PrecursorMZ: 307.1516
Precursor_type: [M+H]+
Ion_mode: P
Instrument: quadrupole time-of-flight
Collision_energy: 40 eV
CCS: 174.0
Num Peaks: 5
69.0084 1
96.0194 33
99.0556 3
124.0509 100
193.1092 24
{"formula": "C13H18N6O3", "name": "(3R,4R)-1-(2-ethyl-2H-1,2,3-triazole-4-carbonyl)-4-[(1-methyl-1H-pyrazol-4-yl)oxy]pyrrolidin-3-ol", "smiles": "CCn1ncc(C(=O)N2CC(O)C(Oc3cnn(C)c3)C2)n1"}
